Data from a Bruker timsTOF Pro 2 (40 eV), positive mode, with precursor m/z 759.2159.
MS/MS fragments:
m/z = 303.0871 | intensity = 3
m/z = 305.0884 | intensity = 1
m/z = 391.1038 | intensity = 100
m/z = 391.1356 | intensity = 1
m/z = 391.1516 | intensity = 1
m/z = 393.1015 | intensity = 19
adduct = [2M+Na]+
neutral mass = 368.1139
formula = C17H21ClN2O5
smiles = CC(=O)N(CC(=O)O)CC1CN(C(=O)c2cccc(Cl)c2C)CCO1
